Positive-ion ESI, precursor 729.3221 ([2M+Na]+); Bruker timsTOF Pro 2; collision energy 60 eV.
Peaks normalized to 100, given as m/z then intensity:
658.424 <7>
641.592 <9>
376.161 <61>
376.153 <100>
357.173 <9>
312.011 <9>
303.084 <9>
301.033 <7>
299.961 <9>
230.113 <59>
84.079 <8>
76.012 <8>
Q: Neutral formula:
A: C18H27NO4S
Q: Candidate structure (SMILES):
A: CCOc1ccc(CN2CCC3CCC(C2)S3(=O)=O)cc1OCC
Q: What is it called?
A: 3-[(3,4-diethoxyphenyl)methyl]-9lambda6-thia-3-azabicyclo[4.2.1]nonane-9,9-dione
